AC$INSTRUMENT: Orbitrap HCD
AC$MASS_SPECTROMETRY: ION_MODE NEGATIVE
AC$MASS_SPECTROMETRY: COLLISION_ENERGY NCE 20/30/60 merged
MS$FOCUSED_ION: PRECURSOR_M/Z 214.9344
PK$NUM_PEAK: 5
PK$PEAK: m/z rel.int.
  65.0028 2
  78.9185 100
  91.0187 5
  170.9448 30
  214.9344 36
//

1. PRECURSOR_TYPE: [M-H]-
2. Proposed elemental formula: C7H5BrO3
3. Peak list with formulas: 170.9448 C6H4BrO-, 91.0187 C6H3O-, 78.9185 Br-
4. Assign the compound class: Benzene and substituted derivatives / Benzoic acids and derivatives
5. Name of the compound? 4-Bromo-3-hydroxybenzoic acid
6. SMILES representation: O=C(O)c1ccc(Br)c(O)c1
